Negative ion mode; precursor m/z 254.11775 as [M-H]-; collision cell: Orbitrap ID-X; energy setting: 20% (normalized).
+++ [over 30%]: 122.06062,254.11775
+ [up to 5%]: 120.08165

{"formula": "C16H17NO2", "smiles": "Cc1ccc(O)c(NC(=O)CCc2ccccc2)c1", "name": "N-(2-hydroxy-5-methylphenyl)-3-phenylpropanamide"}
